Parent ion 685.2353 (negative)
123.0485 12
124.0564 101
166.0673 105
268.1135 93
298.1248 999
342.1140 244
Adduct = [2M-H]-
Formula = C19H18FNO4
Fragments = 298.1248 C18H17FNO2-; 166.0673 C9H9FNO-; 124.0564 C7H7FN-
Smiles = O=C(O)Cc1ccc(NC(=O)CC2OCCc3ccccc32)cc1F
Instrument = Bruker timsTOF Pro 2
Collision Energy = 20/40/60 eV combined
Ccs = 261.5
